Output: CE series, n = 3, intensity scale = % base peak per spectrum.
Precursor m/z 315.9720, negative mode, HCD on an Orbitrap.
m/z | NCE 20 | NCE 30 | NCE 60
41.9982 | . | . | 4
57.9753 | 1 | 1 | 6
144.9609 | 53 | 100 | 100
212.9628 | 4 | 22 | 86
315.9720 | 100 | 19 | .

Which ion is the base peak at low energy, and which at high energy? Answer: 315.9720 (C11H8Cl2N3O2S-) and 144.9609 (C6H3Cl2-), respectively.
1. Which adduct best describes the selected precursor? [M-H]-
2. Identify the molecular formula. C11H9Cl2N3O2S
3. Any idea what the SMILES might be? COCc1nnc(NC(=O)c2c(Cl)cccc2Cl)s1
4. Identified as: 2,6-dichloro-N-[5-(methoxymethyl)-1,3,4-thiadiazol-2-yl]benzamide
